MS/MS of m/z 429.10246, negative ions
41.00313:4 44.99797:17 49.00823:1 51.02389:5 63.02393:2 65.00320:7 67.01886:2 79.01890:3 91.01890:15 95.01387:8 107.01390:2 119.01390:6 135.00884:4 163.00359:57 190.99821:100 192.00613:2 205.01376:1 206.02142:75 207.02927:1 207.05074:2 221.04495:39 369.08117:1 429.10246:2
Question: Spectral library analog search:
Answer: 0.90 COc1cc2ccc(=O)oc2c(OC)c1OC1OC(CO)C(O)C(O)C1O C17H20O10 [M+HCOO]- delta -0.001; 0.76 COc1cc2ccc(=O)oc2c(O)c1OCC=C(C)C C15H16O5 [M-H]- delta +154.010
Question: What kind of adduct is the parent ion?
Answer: [M+HCOO]-
Question: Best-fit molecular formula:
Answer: C17H20O10
Question: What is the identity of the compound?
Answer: 6,7-dimethoxy-8-[(2S,3R,4S,5S,6R)-3,4,5-trihydroxy-6-(hydroxymethyl)oxan-2-yl]oxychromen-2-one
Question: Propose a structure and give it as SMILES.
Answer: COc1cc2ccc(=O)oc2c(OC2OC(CO)C(O)C(O)C2O)c1OC
Question: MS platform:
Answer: Orbitrap ID-X, MSn scans merged into one pseudo-MS2
Question: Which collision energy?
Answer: NCE 15/20/40/60 merged
